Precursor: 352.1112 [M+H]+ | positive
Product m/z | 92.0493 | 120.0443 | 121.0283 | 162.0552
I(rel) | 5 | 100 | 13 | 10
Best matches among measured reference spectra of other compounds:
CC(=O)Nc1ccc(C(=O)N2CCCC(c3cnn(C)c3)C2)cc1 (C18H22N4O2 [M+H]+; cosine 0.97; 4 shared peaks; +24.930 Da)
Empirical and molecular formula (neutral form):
C19H17N3O2S
Fragment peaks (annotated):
162.0552 C9H8NO2+; 120.0443 C7H6NO+; 92.0493 C6H6N+
Chemical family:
Benzenoids > Benzene and substituted derivatives > Anilides
Functional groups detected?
amide, aniline nitrogen, benzene ring, thiophene
SMILES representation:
CC(=O)Nc1ccc(C(=O)Nc2cc(-c3cccs3)ccc2N)cc1
Which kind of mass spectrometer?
Orbitrap ID-X
Energy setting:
NCE 60
